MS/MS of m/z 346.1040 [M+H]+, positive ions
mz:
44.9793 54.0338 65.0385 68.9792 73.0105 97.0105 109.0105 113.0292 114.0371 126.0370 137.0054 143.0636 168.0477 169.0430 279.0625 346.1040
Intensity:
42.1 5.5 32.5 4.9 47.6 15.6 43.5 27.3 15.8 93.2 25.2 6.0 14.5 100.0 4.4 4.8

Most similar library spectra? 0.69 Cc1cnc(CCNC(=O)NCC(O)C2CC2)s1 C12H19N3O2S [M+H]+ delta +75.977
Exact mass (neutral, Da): 345.0970
Which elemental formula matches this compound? C17H19N3OS2
Write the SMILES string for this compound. Cc1csc(CCNC(=O)CC(c2ccsc2)n2cccc2)n1
Identify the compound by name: EiM08-39271
Instrument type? Orbitrap ID-X, MSn scans merged into one pseudo-MS2
Energy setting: stepped or merged NCE 20/30/40/60
